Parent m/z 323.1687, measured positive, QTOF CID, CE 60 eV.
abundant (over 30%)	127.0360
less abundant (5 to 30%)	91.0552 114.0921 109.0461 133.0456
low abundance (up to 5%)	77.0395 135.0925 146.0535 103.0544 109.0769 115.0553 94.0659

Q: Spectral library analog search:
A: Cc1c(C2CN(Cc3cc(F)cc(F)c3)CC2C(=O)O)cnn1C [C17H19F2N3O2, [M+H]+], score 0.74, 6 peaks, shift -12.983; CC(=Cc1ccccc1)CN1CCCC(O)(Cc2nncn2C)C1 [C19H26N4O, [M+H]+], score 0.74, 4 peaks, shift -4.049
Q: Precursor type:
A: [M+H]+
Q: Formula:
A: C16H20F2N4O
Q: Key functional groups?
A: alcohol; tertiary amine; benzene ring; piperidine
Q: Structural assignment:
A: OC1CCN(Cc2cn(CC(F)(F)c3ccccc3)nn2)CC1
